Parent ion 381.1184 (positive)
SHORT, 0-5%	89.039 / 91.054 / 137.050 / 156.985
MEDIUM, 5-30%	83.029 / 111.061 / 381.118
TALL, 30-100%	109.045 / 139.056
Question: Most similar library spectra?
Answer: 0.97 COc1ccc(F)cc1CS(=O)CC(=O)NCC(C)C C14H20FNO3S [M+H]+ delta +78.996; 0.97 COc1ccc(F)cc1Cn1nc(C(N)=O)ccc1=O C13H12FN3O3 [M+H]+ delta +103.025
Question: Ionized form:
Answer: [M+H]+
Question: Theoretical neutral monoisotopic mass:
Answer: 380.1103
Question: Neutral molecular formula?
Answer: C19H19ClF2N2O2
Question: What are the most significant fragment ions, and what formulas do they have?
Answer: 139.056 C8H8FO+; 109.045 C7H6F+; 83.029 C5H4F+
Question: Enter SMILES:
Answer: COc1ccc(F)cc1CN1CCN(C(=O)c2ccc(Cl)cc2F)CC1
Question: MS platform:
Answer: Bruker timsTOF Pro 2
Question: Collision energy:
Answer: 20/40/60 eV combined
Question: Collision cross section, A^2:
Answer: 190.6
